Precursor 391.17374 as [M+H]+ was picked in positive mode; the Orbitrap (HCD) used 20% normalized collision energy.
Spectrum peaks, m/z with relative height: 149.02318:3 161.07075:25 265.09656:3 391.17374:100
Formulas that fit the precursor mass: C20H21F3N4O (-0.7 ppm), C19H28F2O4S (-3.0 ppm), C16H30Cl2F2N2O2 (+3.1 ppm), C13H27FN2O10 (+3.8 ppm), C16H23N8O2P (-4.3 ppm); 53 CHNOPSFCl formulas within 5 ppm. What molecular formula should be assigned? C20H21F3N4O. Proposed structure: O=c1[nH]c2ccccc2n1CCN1CCN(c2cccc(C(F)(F)F)c2)CC1. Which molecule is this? Flibanserin.
